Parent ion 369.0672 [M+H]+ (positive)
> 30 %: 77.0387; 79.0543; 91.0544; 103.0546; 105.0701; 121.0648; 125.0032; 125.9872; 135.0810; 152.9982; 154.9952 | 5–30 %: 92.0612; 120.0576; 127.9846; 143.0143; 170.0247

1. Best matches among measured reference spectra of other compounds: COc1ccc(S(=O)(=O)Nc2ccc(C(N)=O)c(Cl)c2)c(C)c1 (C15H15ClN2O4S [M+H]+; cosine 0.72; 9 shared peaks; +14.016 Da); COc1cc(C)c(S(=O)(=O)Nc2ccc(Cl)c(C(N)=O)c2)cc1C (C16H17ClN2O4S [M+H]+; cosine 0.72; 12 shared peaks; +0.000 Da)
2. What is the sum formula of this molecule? C16H17ClN2O4S
3. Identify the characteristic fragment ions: 77.0387 = phenyl
4. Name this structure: 2-chloro-4-(4-methoxy-2,5-dimethylbenzenesulfonamido)benzamide
5. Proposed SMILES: COc1cc(C)c(S(=O)(=O)Nc2ccc(C(N)=O)c(Cl)c2)cc1C
6. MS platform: Bruker timsTOF Pro 2
7. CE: 60 eV
8. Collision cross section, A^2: 189.8
